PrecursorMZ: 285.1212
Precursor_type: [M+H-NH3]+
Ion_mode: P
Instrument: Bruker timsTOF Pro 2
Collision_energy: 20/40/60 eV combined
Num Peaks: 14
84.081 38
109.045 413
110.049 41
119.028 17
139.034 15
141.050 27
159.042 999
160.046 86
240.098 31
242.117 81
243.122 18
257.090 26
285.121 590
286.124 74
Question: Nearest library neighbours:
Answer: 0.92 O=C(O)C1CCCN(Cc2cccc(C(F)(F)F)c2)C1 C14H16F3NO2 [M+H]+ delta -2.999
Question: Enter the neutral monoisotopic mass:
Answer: 301.1402
Question: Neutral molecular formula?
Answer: C14H18F3N3O
Question: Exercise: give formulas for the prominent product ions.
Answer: 242.117 C13H15F3N+; 240.098 C13H13F3N+; 159.042 C8H6F3+; 109.045 C7H6F+; 84.081 C5H10N+
Question: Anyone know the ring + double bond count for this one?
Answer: 6
Question: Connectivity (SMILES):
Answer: NC(=O)N1CCC(NCc2ccccc2C(F)(F)F)CC1
